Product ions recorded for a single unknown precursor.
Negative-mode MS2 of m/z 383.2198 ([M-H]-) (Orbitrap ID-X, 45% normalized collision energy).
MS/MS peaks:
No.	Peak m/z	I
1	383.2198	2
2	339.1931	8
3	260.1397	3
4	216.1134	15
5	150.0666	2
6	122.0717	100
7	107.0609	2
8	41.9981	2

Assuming [M-H]-, subtracting the adduct gives 383.2198 + 1.0073 = 384.2271 Da for the neutral.
Formula: C20H28N6O2, -0.8 ppm, RDBE 10 (one of 29 candidates at 5 ppm).
Diagnostic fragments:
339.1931 C18H23N6O-, loss of C2H4O
260.1397 C14H18N3O2-, loss of C6H9N3
216.1134 C12H14N3O-, loss of C8H13N3O
122.0717 C6H8N3-, loss of C14H19N3O2
Suggested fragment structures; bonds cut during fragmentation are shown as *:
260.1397 *C1CCN(C(=O)c2n[nH]c3c2CC(C)OC3C)CC1
122.0717 *n1nnc2c1CCCC2
The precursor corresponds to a C20H28N6O2 species with structure C1(C)Cc2c(C(=O)N3CCC(n4nnc5c4CCCC5)CC3)n[nH]c2C(C)O1.
The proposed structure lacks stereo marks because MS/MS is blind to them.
